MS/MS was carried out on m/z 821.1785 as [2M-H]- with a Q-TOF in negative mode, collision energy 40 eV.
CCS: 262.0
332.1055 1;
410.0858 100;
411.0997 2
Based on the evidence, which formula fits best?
C17H21N3O5S2
